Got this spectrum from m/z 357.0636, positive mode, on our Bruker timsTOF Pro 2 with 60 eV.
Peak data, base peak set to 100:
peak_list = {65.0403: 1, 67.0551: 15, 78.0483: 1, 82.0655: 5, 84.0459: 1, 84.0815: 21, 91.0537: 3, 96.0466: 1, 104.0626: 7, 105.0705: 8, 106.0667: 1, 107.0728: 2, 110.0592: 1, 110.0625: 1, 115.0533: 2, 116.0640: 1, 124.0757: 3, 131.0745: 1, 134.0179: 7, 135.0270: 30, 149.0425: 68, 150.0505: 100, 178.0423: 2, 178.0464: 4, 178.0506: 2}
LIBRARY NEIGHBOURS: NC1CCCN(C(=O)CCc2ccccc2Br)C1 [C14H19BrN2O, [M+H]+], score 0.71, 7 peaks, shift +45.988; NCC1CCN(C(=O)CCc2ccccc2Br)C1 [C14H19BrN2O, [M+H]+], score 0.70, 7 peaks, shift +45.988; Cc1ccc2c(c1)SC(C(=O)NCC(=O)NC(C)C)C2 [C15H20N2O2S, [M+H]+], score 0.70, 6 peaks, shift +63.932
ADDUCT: [M+H]+
NEUTRAL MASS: 356.0558
FORMULA: C15H21BrN2OS
GROUPS: amide, primary amine, thioether, benzene ring, aryl bromide
SMILES: Cc1cc(SCC(=O)NCC(N)C2CC2)c(C)cc1Br
